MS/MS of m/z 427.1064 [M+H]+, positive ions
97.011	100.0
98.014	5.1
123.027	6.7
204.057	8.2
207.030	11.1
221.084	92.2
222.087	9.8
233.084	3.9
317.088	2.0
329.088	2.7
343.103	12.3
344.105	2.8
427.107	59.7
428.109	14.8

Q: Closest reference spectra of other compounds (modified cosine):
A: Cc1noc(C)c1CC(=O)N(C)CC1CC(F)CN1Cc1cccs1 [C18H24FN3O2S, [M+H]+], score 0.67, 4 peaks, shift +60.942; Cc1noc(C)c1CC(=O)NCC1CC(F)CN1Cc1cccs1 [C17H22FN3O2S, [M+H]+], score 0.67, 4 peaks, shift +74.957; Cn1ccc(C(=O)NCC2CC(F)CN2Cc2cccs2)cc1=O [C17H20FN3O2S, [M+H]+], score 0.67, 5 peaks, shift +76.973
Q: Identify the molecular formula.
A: C21H19FN4OS2
Q: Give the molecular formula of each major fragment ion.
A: 343.103 C17H16FN4OS+; 221.084 C10H10FN4O+; 204.057 C10H7FN3O+
Q: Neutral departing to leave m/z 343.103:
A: C4H4S
Q: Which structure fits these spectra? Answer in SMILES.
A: Cc1nc(C(=O)N(CCc2cccs2)Cc2cccs2)nn1-c1ccc(F)cc1
Q: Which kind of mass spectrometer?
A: Bruker timsTOF Pro 2
Q: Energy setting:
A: 20 eV
Q: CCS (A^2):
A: 196.0
